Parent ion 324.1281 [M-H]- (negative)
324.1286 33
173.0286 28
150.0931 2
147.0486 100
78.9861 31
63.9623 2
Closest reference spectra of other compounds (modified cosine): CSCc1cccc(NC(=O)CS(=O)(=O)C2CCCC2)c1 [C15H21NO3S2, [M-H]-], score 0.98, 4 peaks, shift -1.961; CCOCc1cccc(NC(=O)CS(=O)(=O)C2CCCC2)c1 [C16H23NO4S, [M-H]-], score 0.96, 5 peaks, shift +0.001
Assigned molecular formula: C16H23NO4S
Annotated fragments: 173.0286 C7H9O3S-; 147.0486 C6H11O2S-; 78.9861 CH3O2S-
Can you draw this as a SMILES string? COC(C)c1cccc(NC(=O)CS(=O)(=O)C2CCCC2)c1
Which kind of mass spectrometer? Bruker timsTOF Pro 2
Energy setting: 20 eV
Collision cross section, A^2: 181.9
